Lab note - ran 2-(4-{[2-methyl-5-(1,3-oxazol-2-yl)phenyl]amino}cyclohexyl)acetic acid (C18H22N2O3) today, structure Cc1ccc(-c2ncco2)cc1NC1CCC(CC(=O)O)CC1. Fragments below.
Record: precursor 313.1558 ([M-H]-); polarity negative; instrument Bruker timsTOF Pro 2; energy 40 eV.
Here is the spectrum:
# over 30%
172.063 [C10H8N2O-] 173.072 [C10H9N2O-] 267.150 [C17H19N2O-]
# 5 to 30%
68.015 [C3H2NO-] 131.062 [C8H7N2-] 269.166 [C17H21N2O-]
# up to 5%
155.061 [C10H7N2-] 313.151
CCS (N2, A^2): 184.2
